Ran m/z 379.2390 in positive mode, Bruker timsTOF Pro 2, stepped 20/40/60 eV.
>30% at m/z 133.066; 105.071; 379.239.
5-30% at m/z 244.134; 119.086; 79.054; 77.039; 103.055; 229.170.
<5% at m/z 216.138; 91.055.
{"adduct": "[M+H]+", "formula": "C24H30N2O2", "smiles": "c1cccc(C)c1CCNC(=O)C1CCCN(C(=O)c2cc(C)cc(C)c2)C1"}
